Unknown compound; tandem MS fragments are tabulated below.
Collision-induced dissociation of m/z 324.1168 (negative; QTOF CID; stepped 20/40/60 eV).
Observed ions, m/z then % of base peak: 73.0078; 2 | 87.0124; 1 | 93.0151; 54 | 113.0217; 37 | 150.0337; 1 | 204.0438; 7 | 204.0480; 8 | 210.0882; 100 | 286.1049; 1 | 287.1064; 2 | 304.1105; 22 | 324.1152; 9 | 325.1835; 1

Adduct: [M-H]-
Neutral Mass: 325.1238
Precursor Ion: C15H16F2N3O3-
Fragments: 304.1105 C15H15FN3O3-; 210.0882 C9H12N3O3-; 113.0217 C6H3F2-; 93.0151 C6H2F-
Neutral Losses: FH (hydrogen fluoride) to 304.1105
Formula: C15H17F2N3O3
Rdbe: 8
Groups: amide; lactam; benzene ring; piperazine; aryl fluoride
Smiles: O=C1CN(C(=O)CCCNC(=O)c2ccc(F)cc2F)CCN1
